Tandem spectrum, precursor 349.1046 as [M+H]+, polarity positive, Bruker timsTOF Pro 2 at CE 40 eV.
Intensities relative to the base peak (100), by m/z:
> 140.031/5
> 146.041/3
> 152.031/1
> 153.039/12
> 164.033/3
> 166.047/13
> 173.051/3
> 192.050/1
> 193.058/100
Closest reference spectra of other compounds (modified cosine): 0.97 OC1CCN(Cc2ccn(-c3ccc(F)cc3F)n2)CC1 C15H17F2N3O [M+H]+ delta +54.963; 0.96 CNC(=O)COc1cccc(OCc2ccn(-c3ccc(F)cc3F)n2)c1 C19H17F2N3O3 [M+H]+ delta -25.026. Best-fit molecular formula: C15H14F2N6S. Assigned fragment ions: 193.058 C10H7F2N2+; 173.051 C10H6FN2+. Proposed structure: C=CCn1c(N)nnc1SCc1ccn(-c2ccc(F)cc2F)n1.
